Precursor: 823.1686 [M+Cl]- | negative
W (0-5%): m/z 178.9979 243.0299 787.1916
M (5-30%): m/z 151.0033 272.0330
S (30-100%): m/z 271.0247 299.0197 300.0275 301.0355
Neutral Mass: 788.2011
Formula: C33H40O22
Diagnostic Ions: 151.0033 = flavonoid A-ring RDA ion (1,3A-)
Np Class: Shikimates and Phenylpropanoids > Flavonoids
Smiles: O=c1c(OC2OC(CO)C(O)C(O)C2O)c(-c2ccc(O)c(O)c2)oc2cc(OC3OC(COC4OC(CO)C(O)C(O)C4O)C(O)C(O)C3O)cc(O)c12
Name: Quercetin 3-O-beta-D-glucose-7-O-beta-D-gentiobioside
Instrument: Orbitrap ID-X
Collision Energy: merged NCE 15/20/60
